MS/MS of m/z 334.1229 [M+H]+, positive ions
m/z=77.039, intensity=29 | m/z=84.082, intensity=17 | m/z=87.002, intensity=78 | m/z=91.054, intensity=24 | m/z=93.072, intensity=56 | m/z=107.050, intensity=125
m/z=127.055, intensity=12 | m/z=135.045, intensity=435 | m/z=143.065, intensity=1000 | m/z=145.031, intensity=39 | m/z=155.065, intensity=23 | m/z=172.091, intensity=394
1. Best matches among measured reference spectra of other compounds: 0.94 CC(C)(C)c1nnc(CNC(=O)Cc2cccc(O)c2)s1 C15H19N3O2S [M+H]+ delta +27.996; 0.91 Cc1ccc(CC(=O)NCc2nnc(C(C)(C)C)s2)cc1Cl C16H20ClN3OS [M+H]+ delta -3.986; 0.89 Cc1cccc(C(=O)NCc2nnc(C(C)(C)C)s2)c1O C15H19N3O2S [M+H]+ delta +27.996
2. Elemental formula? C16H19N3O3S
3. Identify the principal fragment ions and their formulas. 172.091 C7H14N3S+, 143.065 C6H11N2S+, 135.045 C8H7O2+, 107.050 C7H7O+, 87.002 C2H3N2S+
4. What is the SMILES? CC(C)(C)c1nnc(CNC(=O)Cc2ccc(C(=O)O)cc2)s1
5. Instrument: Bruker timsTOF Pro 2
6. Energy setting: 40 eV
